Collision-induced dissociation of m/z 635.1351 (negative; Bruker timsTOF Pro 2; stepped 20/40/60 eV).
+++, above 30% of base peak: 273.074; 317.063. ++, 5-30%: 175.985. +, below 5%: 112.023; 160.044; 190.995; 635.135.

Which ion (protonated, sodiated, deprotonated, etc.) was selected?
[2M-H]-
Elemental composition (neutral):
C12H18N2O4S2
Which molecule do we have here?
1-[(2,4-dimethyl-1,3-thiazol-5-yl)sulfonyl]-2-ethylpyrrolidine-3-carboxylic acid
Proposed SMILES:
CCC1C(C(=O)O)CCN1S(=O)(=O)c1sc(C)nc1C
